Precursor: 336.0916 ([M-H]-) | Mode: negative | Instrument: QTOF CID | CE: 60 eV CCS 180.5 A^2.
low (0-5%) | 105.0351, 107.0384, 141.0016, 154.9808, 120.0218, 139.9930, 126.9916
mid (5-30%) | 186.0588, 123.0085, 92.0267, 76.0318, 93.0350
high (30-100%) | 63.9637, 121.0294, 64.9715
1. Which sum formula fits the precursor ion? C16H18NO5S-
2. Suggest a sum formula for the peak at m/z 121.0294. C7H5O2-
3. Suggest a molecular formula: C16H19NO5S
4. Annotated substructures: carboxylic acid; methoxy; sulfonamide; benzene ring; pyrrolidine
5. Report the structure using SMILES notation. COc1ccc(C(=O)O)cc1S(=O)(=O)N1CC2CC=CCC2C1
6. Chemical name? 3-[(3aR,7aS)-2,3,3a,4,7,7a-hexahydro-1H-isoindole-2-sulfonyl]-4-methoxybenzoic acid
